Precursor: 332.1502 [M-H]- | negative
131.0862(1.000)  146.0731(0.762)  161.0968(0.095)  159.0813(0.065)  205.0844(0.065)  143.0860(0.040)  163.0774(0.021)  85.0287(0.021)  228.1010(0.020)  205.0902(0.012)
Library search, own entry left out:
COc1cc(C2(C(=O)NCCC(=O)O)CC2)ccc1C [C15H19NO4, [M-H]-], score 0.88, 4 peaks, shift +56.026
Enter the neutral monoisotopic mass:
333.1576
Candidate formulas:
C18H23NO5 (-0.4 ppm), C15H24FNO6 (-3.9 ppm), C11H20F5N5O (-4.0 ppm); 38 CHNOPSFCl formulas within 10 ppm
Q: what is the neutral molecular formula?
C18H23NO5
Which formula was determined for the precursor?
C18H22NO5-
Which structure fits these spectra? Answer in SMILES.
COc1cc(C2(C(=O)N3CCOC(CC(=O)O)C3)CC2)ccc1C
MS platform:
Bruker timsTOF Pro 2
Which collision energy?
40 eV
CCS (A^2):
257.0
